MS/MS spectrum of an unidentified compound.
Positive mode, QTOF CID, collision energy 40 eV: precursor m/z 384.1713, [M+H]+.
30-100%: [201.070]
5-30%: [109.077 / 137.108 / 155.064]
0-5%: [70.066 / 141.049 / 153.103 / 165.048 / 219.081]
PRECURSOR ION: C16H26N5O4S+
DIAGNOSTIC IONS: 70.066 = pyrrolinium (proline/pyrrolidine immonium)
FORMULA: C16H25N5O4S
GROUPS: alcohol; sulfonamide; pyrrolidine; pyrazole
SMILES: CCc1noc(C2CC(O)CN2S(=O)(=O)c2c(CC)nn(C)c2CC)n1
